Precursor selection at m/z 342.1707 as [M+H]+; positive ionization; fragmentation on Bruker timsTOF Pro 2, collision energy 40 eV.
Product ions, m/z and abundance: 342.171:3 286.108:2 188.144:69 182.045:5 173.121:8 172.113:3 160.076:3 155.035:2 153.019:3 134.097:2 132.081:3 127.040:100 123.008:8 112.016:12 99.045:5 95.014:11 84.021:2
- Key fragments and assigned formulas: 188.144 C13H18N+; 182.045 C8H8NO4+; 173.121 C12H15N+; 153.019 C7H5O4+; 127.040 C6H7O3+; 123.008 C6H3O3+; 99.045 C5H7O2+; 95.014 C5H3O2+
- Which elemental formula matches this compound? C20H23NO4
- Identify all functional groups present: amide, methoxy, benzene ring
- Deduced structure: c1oc(C(=O)N2CCc3ccc(C(C)(C)C)cc3C2)cc(=O)c1OC
- Give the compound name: 2-(7-tert-butyl-1,2,3,4-tetrahydroisoquinoline-2-carbonyl)-5-methoxy-4H-pyran-4-one
